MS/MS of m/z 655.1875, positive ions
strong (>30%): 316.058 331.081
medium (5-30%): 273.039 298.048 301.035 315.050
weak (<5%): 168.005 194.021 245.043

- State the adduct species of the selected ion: [M+H]+
- Elemental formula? C29H34O17
- Class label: Isoflavonoids / Isoflavonoid O-glycosides
- Annotated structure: COc1cc2occ(-c3ccc(OC4OC(COC5OC(CO)C(O)C(O)C5O)C(O)C(O)C4O)c(O)c3)c(=O)c2c(OC)c1O
- Instrument: Orbitrap ID-X
- CE: 60% (normalized)
